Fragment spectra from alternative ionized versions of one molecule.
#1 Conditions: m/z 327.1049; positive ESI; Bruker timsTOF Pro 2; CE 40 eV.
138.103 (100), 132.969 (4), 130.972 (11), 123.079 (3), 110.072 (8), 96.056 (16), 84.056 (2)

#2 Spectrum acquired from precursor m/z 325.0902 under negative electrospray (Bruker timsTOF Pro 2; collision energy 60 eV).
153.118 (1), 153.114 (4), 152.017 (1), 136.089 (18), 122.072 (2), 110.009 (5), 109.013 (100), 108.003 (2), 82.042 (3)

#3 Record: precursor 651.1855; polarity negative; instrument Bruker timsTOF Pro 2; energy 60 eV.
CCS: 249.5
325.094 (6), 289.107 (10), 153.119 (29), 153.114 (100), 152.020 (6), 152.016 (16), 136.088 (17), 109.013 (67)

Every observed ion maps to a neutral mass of 326.0976 from 327.1049 as [M+H]+, 326.0975 from 325.0902 as [M-H]-, 326.0964 from 651.1855 as [2M-H]-.
Q: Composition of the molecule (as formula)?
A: C14H19ClN4OS
Q: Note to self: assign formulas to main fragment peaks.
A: from the [M-H]- precursor, 153.114 C7H13N4-; 136.089 C7H10N3-; 109.013 C6H5S-
Q: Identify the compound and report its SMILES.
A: Cc1nnc(C(NC(=O)CCc2ccc(Cl)s2)C(C)C)[nH]1
